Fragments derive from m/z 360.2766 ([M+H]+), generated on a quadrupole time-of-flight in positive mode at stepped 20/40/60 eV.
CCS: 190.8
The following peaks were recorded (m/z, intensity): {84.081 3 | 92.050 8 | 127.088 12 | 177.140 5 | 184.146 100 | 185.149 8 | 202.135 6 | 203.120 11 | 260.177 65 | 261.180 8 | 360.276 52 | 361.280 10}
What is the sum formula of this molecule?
C20H33N5O
Connectivity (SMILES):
C1CN(C)CCN1CC(C)NC(=O)N1CCC(Cc2cccnc2)CC1
